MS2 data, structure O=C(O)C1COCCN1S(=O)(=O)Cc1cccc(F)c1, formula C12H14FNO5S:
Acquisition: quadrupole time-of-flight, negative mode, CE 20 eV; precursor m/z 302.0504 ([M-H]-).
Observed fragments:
- 63.963 | 0.03 [O2S-]
- 109.046 | 0.28 [C7H6F-]
- 122.999 | 0.02 [C2H5NO3S-]
- 130.051 | 0.86 [C5H8NO3-]
- 153.035 | 0.02
- 164.088 | 0.04
- 171.999 | 0.23
- 173.008 | 0.43 [C7H6FO2S-]
- 189.002 | 0.02
- 214.035 | 0.19 [C9H9FNO2S-]
- 222.095 | 0.03
- 258.061 | 1.00 [C11H13FNO3S-]
- 302.051 | 0.61 [C12H13FNO5S-]
